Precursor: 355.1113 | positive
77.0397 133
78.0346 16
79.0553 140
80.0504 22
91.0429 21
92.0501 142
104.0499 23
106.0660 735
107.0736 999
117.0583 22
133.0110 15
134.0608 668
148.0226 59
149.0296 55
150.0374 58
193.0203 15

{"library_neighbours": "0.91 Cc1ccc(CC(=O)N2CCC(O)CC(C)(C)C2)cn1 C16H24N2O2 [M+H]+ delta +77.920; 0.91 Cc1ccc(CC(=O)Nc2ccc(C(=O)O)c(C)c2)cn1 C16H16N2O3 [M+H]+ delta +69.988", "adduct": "[M+H]+", "formula": "C19H18N2O3S", "fragments": "134.0608 C8H8NO+, 107.0736 C7H9N+, 106.0660 C7H8N+", "rdbe": "12", "smiles": "c12ccc(NC(=O)Cc3ccc(C)nc3)cc1cc(C(=O)OCC)s2", "name": "ethyl 5-[2-(6-methylpyridin-3-yl)acetamido]-1-benzothiophene-2-carboxylate", "instrument": "Bruker timsTOF Pro 2", "collision_energy": "60 eV", "ccs": "198.4"}
